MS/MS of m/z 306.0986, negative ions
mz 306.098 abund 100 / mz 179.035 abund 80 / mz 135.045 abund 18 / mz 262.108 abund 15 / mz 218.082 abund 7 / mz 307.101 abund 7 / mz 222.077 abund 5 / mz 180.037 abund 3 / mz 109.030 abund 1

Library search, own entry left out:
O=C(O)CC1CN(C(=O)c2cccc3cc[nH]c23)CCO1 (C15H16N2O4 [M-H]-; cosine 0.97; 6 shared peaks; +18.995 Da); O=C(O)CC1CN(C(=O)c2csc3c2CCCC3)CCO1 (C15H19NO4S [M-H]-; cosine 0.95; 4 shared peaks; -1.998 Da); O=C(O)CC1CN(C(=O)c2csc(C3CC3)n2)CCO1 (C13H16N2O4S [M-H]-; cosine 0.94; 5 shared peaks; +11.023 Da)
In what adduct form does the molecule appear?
[M-H]-
Possible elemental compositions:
C15H17NO6 (+0.9 ppm), C11H21F4NS2 (+2.4 ppm), C8H14F5N5O2 (-2.9 ppm), C13H16F3NO4 (+8.9 ppm); 37 CHNOPSFCl formulas within 10 ppm
Determine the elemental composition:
C15H17NO6
What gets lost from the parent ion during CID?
CO2 (carbon dioxide) to 262.108
How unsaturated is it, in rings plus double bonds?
8
SMILES:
O=C(O)CC1CN(C(=O)c2cccc3c2OCCO3)CCO1
MS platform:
Bruker timsTOF Pro 2
Collision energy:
20 eV
Collision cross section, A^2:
173.9
